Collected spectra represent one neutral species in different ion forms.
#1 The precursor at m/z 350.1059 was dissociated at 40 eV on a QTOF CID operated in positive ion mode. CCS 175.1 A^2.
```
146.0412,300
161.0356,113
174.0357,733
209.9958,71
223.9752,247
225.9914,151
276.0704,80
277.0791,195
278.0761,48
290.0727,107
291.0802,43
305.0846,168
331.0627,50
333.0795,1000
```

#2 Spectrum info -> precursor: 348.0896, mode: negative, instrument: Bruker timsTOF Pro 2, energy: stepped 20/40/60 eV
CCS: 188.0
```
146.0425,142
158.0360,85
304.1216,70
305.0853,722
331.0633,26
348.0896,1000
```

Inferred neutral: 349.0986 from 350.1059 as [M+H]+, 349.0969 from 348.0896 as [M-H]-
{"formula": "C18H12FN5O2", "fragments": "from the [M-H]- precursor, 305.0853 C17H10FN4O-, 158.0360 C8H4N3O-, 146.0425 C9H5FN-", "smiles": "n1[nH]c2ccc(NC(=O)c3cnc4ccc(F)cc4c3)cc2c1C(N)=O"}
